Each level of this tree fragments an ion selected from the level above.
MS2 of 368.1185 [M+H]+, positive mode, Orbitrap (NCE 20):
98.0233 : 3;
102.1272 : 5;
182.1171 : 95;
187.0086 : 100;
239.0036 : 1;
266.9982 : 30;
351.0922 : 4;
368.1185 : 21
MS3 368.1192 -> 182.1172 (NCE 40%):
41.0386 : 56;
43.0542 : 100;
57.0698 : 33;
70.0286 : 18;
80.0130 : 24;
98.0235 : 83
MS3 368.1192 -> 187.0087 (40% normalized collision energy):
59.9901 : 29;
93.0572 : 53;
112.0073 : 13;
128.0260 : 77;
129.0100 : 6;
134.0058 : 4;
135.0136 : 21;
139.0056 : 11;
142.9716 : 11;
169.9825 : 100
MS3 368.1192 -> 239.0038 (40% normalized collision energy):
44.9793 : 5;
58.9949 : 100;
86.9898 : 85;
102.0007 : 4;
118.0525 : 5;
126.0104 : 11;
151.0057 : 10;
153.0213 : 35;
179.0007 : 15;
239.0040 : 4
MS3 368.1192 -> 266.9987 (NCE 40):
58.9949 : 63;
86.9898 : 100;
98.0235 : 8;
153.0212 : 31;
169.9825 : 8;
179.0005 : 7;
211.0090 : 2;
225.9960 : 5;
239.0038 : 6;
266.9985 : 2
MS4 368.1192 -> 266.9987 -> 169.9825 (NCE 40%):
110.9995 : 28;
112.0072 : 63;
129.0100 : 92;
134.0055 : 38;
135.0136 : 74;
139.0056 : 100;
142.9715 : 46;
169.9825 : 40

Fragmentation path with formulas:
C17H23ClN3O2S+ -(C7H7ClN2S)-> C10H16NO2+
C17H23ClN3O2S+ -(C10H15NO2)-> C7H8ClN2S+
C17H23ClN3O2S+ -(C7H15NO)-> C10H8ClN2OS+
C17H23ClN3O2S+ -(C6H15N)-> C11H8ClN2O2S+ -(C4H3NO2)-> C7H5ClNS+
1. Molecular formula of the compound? C17H22ClN3O2S
2. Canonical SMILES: CCCCCCNC(=O)CC1SC(Nc2ccc(Cl)cc2)=NC1=O
